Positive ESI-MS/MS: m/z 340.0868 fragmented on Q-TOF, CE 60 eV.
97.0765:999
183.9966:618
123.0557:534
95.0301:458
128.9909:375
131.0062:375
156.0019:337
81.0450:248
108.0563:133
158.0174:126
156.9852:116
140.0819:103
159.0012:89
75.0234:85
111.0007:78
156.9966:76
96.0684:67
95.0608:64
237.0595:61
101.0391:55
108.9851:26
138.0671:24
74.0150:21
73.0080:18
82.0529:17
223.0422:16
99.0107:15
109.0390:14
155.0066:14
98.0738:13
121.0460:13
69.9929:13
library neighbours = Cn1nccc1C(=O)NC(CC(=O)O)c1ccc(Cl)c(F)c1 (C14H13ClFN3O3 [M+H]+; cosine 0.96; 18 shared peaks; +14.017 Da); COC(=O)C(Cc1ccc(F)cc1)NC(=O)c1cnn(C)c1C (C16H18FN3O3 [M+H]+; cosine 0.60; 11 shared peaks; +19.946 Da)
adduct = [M+H]+
candidate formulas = C13H20ClFNO4P (-2.1 ppm), C15H15ClFN3O3 (+2.7 ppm), C20H15ClFNO (-9.1 ppm); 93 CHNOPSFCl formulas within 10 ppm
formula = C15H15ClFN3O3
precursor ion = C15H16ClFN3O3+
fragments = 183.9966 C8H4ClFNO+, 156.0019 C7H4ClFN+, 131.0062 C6H5ClF+, 128.9909 C6H3ClF+, 123.0557 C6H7N2O+, 97.0765 C5H9N2+, 95.0301 C6H4F+, 81.0450 C4H5N2+
groups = carboxylic acid, amide, benzene ring, pyrazole, aryl fluoride, aryl chloride
smiles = Cc1cc(C(=O)NC(CC(=O)O)c2ccc(Cl)c(F)c2)n(C)n1
